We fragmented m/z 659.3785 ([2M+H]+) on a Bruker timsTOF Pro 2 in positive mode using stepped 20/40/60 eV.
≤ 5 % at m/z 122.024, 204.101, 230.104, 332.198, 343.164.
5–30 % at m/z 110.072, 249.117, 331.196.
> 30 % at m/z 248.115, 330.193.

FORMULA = C17H23N5O2
PRECURSOR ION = C34H47N10O4+
FRAGMENTS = 330.193 C17H24N5O2+; 248.115 C11H14N5O2+; 122.024 C6H4NO2+; 110.072 C5H8N3+
SMILES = CCn1cnnc1CNC(=O)c1ccnc(OC2CCCCC2)c1
NAME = 2-(cyclohexyloxy)-N-[(4-ethyl-4H-1,2,4-triazol-3-yl)methyl]pyridine-4-carboxamide
